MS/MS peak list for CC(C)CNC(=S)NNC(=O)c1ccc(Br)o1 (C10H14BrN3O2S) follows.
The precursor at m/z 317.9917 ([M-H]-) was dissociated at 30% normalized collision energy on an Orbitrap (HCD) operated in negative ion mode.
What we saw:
#m/z  RelativeIntensity  Annotation
71.9782  4  CN2S-
78.9182  67  Br-
129.0485  7  C5H9N2S-
164.9756  5  C6HN2O2S-
186.9265  3  C5H2BrNO2-
202.9452  100  C5H4BrN2O2-
244.9017  2  C6H2BrN2O2S-
317.9903  3  C10H13BrN3O2S-
